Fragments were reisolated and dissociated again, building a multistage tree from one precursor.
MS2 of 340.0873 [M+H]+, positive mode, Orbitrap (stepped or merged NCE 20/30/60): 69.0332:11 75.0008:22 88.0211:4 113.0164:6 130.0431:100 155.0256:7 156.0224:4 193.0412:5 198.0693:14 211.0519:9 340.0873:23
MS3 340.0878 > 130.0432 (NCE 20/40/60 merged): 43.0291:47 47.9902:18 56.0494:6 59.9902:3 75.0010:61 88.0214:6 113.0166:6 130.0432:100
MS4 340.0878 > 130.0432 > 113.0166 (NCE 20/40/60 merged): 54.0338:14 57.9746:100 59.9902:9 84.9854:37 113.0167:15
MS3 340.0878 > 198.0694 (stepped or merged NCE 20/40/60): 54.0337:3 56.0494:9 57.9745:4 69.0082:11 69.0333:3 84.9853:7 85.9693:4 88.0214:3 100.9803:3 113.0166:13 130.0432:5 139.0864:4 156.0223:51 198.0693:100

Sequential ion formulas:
C15H19ClN3O2S+ -(C11H11ClO2)-> C4H8N3S+ -(H3N)-> C4H5N2S+
C15H19ClN3O2S+ -(C7H7ClO)-> C8H12N3OS+
{"formula": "C15H18ClN3O2S", "smiles": "CCc1nnc(NC(=O)CCCOc2ccc(Cl)cc2C)s1", "name": "4-(4-chloro-2-methylphenoxy)-N-(5-ethyl-1,3,4-thiadiazol-2-yl)butanamide"}
